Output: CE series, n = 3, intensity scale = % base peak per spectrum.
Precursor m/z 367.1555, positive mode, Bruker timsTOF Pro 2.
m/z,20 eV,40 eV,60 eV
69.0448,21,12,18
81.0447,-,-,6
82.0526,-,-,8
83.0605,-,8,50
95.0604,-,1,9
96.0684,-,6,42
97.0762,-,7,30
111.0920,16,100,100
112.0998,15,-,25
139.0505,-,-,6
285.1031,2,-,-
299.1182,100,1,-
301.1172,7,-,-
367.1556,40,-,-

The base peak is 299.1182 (C12H19N4O3S+) when the collision energy is low and 111.0920 (C6H11N2+) when it is high.
ADDUCT	[M+H]+
FRAGMENTS	299.1182 C12H19N4O3S+, 112.0998 C6H12N2+, 111.0920 C6H11N2+, 97.0762 C5H9N2+, 96.0684 C5H8N2+, 83.0605 C4H7N2+, 69.0448 C3H5N2+
FORMULA	C15H22N6O3S
SMILES	CCN1CCN(S(=O)(=O)c2cc(C(N)=O)n(C)c2)CC1c1ncc[nH]1
NAME	4-{[4-ethyl-3-(1H-imidazol-2-yl)piperazin-1-yl]sulfonyl}-1-methyl-1H-pyrrole-2-carboxamide
